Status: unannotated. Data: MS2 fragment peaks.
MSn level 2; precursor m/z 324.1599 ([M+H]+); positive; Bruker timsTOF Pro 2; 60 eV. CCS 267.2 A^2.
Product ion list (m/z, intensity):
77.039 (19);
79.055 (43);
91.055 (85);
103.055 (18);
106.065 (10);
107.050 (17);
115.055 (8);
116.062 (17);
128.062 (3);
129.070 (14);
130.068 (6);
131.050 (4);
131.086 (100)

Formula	C20H21NO3
Smiles	O=C(O)CC(NC(=O)C1CCCc2ccccc21)c1ccccc1
